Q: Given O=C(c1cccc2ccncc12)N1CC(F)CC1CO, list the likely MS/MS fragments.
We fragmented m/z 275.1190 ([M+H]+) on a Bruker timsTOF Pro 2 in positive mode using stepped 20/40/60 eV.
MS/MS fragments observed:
pico m/z 275.1205, int. 100 C15H16FN2O2+
pico m/z 174.0556, int. 10
pico m/z 158.0606, int. 38 C10H8NO+
pico m/z 156.0451, int. 34
pico m/z 130.0651, int. 15 C9H8N+
pico m/z 129.0574, int. 40 C9H7N+
pico m/z 128.0498, int. 26 C9H6N+
pico m/z 103.0538, int. 7
Ion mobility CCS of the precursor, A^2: 160.4
